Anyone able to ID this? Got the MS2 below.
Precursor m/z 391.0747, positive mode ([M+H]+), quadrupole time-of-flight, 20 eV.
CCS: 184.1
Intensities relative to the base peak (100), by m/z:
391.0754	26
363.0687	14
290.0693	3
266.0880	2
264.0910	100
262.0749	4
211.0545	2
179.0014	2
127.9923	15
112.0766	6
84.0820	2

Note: [M+H]+ assumed; M = 391.0747 - 1.0073 = 390.0674 Da.
Mass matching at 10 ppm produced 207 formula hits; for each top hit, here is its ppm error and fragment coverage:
C10H10F3N10O2P -0.9 ppm, 100%
C13H18N4O6S2 +1.7 ppm, 100%
C14H14N8O2S2 -1.8 ppm, 100%
C16H15ClN6O2S +2.2 ppm, 100%
Fragment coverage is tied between C16H15ClN6O2S and C13H18N4O6S2; the assignment is C16H15ClN6O2S (+2.2 ppm, RDBE 12).
MS2 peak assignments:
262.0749 C13H13ClN3O+, loss of C3H3N3OS
112.0766 C6H10NO+, loss of C10H6ClN5OS
Substructures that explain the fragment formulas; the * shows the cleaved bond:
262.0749 *N1CCCC(c2nc(-c3ccc(Cl)cc3)no2)C1
112.0766 *C(=O)N1CCCC(*)C1
Annotation: O=C(Nc1cnns1)N1CCCC(c2nc(-c3ccc(Cl)cc3)no2)C1, C16H15ClN6O2S
